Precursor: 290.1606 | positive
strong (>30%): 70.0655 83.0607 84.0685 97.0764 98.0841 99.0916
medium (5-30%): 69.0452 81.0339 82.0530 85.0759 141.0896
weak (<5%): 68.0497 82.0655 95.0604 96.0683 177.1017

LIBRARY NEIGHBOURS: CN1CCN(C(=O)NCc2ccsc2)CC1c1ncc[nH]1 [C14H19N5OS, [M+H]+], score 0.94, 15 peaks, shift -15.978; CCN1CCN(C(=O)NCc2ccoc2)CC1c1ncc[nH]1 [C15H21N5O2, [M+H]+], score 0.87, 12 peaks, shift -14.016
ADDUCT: [M+H]+
FORMULA: C14H19N5O2
FRAGMENTS: 99.0916 C5H11N2+, 98.0841 C5H10N2+, 97.0764 C5H9N2+, 84.0685 C4H8N2+, 83.0607 C4H7N2+
GROUPS: tertiary amine; urea; piperazine; furan; imidazole
SMILES: CN1CCN(C(=O)NCc2ccoc2)CC1c1ncc[nH]1
NAME: N-[(furan-3-yl)methyl]-3-(1H-imidazol-2-yl)-4-methylpiperazine-1-carboxamide
INSTRUMENT: Bruker timsTOF Pro 2
COLLISION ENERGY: 60 eV
CCS: 165.7
